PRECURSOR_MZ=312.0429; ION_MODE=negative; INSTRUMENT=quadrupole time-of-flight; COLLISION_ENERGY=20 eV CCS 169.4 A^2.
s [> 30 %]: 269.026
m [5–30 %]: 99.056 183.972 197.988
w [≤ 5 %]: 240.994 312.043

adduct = [M-H]-
neutral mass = 313.0497
formula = C12H13Cl2N5O
smiles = CCNC(=O)Cn1nnc(Cc2ccc(Cl)c(Cl)c2)n1
name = 2-{5-[(3,4-dichlorophenyl)methyl]-2H-1,2,3,4-tetrazol-2-yl}-N-ethylacetamide
